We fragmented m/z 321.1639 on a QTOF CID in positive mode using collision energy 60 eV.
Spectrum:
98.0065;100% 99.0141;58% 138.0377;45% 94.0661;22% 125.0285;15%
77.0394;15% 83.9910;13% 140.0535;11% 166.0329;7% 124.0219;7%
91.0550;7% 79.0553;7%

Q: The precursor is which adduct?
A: [M+H]+
Q: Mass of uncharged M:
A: 320.1558
Q: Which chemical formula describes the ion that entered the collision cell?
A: C17H25N2O2S+
Q: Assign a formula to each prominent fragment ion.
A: 138.0377 C7H8NS+, 125.0285 C6H7NS+, 99.0141 C4H5NS+, 98.0065 C4H4NS+, 94.0661 C6H8N+
Q: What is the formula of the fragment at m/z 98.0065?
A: C4H4NS+
Q: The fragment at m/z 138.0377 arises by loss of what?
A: C10H17NO2
Q: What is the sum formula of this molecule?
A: C17H24N2O2S
Q: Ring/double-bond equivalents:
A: 7
Q: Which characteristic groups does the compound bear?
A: amide, thiazole
Q: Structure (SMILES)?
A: O=C(NCCC1CCC2(CCC2)O1)c1cnc(CC2CC2)s1
